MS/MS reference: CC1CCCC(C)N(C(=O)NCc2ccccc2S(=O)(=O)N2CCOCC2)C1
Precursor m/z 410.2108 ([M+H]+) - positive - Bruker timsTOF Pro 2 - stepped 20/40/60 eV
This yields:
69.070 17
84.081 3
97.065 4
98.097 5
109.101 4
111.117 2
126.128 14
128.144 3
154.123 100
323.143 78
325.141 6
410.211 31
CCS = 196.6
